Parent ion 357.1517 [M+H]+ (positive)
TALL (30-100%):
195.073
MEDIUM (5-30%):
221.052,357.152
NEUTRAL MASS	356.1449
CANDIDATE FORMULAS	C11H22F2N6O3S (+0.6 ppm), C15H23F3O6 (-0.7 ppm), C19H18F2N4O (-1.2 ppm); 36 CHNOPSFCl formulas within 5 ppm
FORMULA	C19H18F2N4O
SMILES	Cc1cc(NC(=O)Nc2ccc(N(C)C)cc2)c2cc(F)cc(F)c2n1
INSTRUMENT	Orbitrap ID-X
COLLISION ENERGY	NCE 20/30/60 merged
